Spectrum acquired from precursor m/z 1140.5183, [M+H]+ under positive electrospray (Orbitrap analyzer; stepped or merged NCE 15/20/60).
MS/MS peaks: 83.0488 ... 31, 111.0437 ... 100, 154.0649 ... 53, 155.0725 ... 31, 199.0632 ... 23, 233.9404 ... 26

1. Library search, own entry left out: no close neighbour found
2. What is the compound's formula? C20H14I6N2O6
3. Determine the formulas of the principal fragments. 111.0437 C6H7O2+; 83.0488 C5H7O+
4. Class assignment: Benzenoids > Benzene and substituted derivatives > Benzoic acids and derivatives
5. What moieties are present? carboxylic acid; amide; benzene ring
6. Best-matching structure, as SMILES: O=C(CCCCC(=O)Nc1c(I)cc(I)c(C(=O)O)c1I)Nc1c(I)cc(I)c(C(=O)O)c1I
7. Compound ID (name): Iodipamide
